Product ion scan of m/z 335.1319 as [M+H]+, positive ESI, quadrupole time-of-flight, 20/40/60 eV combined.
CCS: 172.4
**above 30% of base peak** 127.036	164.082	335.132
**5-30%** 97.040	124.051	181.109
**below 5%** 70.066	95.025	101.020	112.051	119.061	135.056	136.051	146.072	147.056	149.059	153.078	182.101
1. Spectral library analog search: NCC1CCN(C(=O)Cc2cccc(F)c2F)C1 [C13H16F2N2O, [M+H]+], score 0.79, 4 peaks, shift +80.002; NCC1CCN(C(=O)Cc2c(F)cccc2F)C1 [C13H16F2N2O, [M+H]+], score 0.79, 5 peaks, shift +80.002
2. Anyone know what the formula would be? C16H16F2N4O2
3. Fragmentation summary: 164.082 C8H10N3O+, 127.036 C7H5F2+, 124.051 C5H6N3O+
4. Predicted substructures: amide; benzene ring; pyrrolidine; aryl fluoride
5. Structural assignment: O=C(Cc1cccc(F)c1F)NC1CCN(c2ncc[nH]c2=O)C1
